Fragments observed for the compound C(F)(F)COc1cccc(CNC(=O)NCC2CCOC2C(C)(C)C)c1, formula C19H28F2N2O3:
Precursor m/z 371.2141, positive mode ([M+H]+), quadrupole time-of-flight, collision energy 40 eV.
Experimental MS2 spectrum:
MAJOR, above 30% of base peak at m/z 171.0619 [C9H9F2O+].
MODERATE, 5-30% at m/z 81.0704 [C6H9+] 85.0655 [C5H9O+] 97.1015 [C7H13+] 123.1174 [C9H15+] 140.1439 [C9H18N+] 158.1543 [C9H20NO+] 186.0727 [C9H10F2NO+].
Ion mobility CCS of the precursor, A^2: 186.2
